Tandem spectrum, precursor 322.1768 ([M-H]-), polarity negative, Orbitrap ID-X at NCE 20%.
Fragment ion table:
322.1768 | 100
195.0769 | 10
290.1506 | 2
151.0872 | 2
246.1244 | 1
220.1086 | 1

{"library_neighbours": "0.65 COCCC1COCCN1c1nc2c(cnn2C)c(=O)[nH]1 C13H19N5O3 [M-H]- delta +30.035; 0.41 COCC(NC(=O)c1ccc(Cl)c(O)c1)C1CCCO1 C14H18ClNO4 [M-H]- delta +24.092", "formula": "C16H25N3O4", "smiles": "CCc1c(C(=O)N2CCOCC2CCOC)[nH]c(C)c1C(N)=O"}
